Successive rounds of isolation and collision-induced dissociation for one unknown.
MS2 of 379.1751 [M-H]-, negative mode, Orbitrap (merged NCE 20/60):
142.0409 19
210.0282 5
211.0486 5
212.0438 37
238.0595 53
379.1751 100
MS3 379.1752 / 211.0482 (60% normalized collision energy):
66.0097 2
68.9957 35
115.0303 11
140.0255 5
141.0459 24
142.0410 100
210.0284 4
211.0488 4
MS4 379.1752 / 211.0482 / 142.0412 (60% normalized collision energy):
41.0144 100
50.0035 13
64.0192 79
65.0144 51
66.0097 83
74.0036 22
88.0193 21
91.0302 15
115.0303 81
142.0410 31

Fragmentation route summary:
C19H22F3N4O-, minus C9H16N2O gives C10H6F3N2-
1. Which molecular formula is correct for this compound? C19H23F3N4O
2. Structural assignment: FC(F)(F)c1nc(NC2CCN(CC3CCCO3)CC2)c2ccccc2n1
